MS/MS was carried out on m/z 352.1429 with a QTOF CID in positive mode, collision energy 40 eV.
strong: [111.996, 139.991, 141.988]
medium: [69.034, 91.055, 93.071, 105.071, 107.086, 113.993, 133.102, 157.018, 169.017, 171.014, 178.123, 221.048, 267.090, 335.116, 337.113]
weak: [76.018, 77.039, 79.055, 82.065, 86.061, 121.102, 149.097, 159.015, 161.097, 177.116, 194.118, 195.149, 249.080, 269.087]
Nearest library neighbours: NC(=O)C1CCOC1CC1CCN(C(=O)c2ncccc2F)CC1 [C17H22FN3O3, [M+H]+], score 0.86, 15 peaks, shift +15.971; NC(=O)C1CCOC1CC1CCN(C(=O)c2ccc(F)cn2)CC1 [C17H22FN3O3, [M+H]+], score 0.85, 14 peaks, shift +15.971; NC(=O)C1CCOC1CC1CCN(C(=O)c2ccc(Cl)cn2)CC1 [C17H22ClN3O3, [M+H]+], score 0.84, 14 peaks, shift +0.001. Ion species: [M+H]+. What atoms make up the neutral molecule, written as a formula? C17H22ClN3O3. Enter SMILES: NC(=O)C1CCOC1CC1CCN(C(=O)c2ncccc2Cl)CC1.
